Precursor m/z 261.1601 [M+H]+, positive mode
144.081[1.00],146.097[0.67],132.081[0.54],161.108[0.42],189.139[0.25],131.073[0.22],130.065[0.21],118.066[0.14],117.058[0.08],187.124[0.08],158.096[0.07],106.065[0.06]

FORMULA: C15H20N2O2
GROUPS: amide, alcohol, aniline nitrogen, benzene ring
SMILES: C1CCN2c3ccccc3CC2CN1C(=O)C(C)O
NAME: (2R)-1-{1H,2H,3H,4H,5H,11H,11aH-[1,4]diazepino[1,2-a]indol-2-yl}-2-hydroxypropan-1-one
INSTRUMENT: Bruker timsTOF Pro 2
COLLISION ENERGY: 40 eV
